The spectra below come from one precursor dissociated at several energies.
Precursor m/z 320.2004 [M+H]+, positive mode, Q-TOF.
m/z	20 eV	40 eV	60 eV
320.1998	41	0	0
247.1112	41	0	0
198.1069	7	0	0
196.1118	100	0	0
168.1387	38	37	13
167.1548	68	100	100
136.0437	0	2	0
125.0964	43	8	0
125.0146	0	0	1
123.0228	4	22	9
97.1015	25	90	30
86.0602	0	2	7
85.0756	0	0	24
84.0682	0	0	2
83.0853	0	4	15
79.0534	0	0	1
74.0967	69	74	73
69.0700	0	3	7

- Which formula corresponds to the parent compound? C14H29N3O3S
- Deduced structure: CCN(CC)S(=O)(=O)NCCNC(=O)CC1CCCCC1
